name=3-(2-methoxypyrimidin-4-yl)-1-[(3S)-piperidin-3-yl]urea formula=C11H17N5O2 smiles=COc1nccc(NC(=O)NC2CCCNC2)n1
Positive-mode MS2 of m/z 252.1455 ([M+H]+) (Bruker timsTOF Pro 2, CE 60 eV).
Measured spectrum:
66.0333:7 69.9922:44 81.0447:22 83.0248:10 84.0814:70 94.0414:8 95.0252:22 108.0558:47 108.0593:9 109.0401:100 126.0652:9 152.0451:33
